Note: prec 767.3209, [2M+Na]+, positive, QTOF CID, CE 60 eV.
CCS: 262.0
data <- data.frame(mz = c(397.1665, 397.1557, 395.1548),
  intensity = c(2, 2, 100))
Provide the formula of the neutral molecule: C21H22F2N2O2. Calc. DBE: 11.
